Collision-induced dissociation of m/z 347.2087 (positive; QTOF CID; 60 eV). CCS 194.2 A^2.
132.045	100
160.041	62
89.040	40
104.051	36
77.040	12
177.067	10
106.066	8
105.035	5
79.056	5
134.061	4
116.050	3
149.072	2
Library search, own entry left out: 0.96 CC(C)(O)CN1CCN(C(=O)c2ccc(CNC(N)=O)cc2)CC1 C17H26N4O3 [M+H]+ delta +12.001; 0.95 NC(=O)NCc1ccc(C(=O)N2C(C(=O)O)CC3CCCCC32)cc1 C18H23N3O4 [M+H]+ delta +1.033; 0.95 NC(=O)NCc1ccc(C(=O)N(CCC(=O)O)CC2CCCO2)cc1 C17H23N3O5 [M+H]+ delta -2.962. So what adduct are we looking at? [M+H]+. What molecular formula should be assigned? C18H26N4O3. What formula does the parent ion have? C18H27N4O3+. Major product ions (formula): 160.041 C9H6NO2+; 132.045 C8H6NO+; 89.040 C7H5+. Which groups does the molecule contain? amide, tertiary amine, urea, benzene ring, piperazine. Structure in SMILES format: NC(=O)NCc1ccc(C(=O)N2CCN(C3CCOCC3)CC2)cc1.
